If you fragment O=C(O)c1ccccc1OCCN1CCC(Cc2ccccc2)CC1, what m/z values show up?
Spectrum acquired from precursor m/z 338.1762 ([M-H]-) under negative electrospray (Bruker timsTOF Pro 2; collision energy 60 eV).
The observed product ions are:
strong (>30%): 93.0348 [C6H5O-] 117.0714 [C9H9-]
medium (5-30%): 91.0553 [C7H7-]
weak (<5%): 115.0557 [C9H7-]
CCS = 185.4
